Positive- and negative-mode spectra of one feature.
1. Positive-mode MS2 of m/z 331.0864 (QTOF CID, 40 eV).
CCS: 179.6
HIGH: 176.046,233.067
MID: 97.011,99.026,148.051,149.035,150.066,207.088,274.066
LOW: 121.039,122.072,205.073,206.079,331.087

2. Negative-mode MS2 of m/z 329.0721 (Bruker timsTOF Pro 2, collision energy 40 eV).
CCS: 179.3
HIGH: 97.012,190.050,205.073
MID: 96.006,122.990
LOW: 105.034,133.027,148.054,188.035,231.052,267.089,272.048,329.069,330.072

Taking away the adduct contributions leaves 330.0791 from 331.0864 as [M+H]+; 330.0794 from 329.0721 as [M-H]-.
Q: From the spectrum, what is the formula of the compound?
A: C15H14N4O3S
Q: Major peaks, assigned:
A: from the [M+H]+ precursor, 233.067 C10H9N4O3+; 207.088 C9H11N4O2+; 176.046 C8H6N3O2+; 148.051 C7H6N3O+; 97.011 C5H5S+
Q: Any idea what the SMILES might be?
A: Cn1c(=O)c2cc(NC(=O)Cc3cccs3)cnc2n(C)c1=O
